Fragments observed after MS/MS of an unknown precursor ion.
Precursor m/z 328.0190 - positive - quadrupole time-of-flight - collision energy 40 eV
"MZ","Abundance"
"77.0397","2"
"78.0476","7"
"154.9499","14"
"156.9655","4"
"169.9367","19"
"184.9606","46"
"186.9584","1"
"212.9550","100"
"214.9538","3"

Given [M+H]+, one obtains M = 328.0190 - 1.0073 = 327.0117 Da.
Allowing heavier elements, C13H14BrNO4 fits at +3.4 ppm (RDBE 7).
Annotated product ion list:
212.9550 C8H6BrO2+, loss of C5H9NO2
184.9606 C7H6BrO+, loss of C6H9NO3
169.9367 C6H3BrO+, loss of C7H12NO3
156.9655 C6H6Br+, loss of C7H9NO4
154.9499 C6H4Br+, loss of C7H11NO4
78.0476 C6H6+, loss of C7H9BrNO4
Identified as COc1ccc(Br)c(C(=O)N2CCCC2C(=O)O)c1 (molecular formula C13H14BrNO4).
